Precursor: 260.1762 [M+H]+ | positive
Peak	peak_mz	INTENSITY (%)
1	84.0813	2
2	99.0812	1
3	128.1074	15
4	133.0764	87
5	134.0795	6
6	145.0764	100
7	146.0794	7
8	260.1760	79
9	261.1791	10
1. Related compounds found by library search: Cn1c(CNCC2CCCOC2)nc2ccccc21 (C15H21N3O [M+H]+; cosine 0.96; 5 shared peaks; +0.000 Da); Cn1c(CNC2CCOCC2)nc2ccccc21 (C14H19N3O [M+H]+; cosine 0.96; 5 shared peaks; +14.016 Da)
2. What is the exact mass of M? 259.1685
3. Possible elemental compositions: C15H21N3O (+1.8 ppm), C12H22FN3O2 (-2.6 ppm), C14H26ClNO (-5.3 ppm), C10H21F4N3 (+6.8 ppm); 6 CHNOPSFCl formulas within 10 ppm
4. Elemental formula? C15H21N3O
5. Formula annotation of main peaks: 145.0764 C9H9N2+, 133.0764 C8H9N2+, 128.1074 C7H14NO+
6. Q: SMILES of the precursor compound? N(Cc1nc2ccccc2n1C)C(C)C1CCCO1
7. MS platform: Bruker timsTOF Pro 2
8. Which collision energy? 20 eV
9. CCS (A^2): 158.5
